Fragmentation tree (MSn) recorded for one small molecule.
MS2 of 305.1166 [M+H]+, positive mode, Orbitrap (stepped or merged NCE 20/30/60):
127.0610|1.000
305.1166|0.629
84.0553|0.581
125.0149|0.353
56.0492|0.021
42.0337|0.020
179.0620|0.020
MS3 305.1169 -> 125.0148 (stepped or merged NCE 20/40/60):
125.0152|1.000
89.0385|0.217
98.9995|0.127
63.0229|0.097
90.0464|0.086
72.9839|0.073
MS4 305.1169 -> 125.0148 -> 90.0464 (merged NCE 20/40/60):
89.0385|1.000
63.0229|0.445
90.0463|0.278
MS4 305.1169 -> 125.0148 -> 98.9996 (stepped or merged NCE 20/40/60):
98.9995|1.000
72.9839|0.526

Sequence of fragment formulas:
C15H18ClN4O+ -(C8H12N4O)-> C7H6Cl+ -(Cl)-> C7H6+
C15H18ClN4O+ -(C8H12N4O)-> C7H6Cl+ -(C2H2)-> C5H4Cl+
Formula	C15H17ClN4O
Smiles	Cn1nncc1C(=O)NC(c1ccc(Cl)cc1)C1CCC1
